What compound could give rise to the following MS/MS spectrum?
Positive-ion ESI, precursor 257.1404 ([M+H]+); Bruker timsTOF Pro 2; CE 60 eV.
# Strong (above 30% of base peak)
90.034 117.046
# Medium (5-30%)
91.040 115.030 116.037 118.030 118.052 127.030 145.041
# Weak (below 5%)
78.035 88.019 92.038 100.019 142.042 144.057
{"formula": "C14H16N4O", "smiles": "CCC(C)(C)c1noc(-c2ccc(C#N)nc2C)n1"}
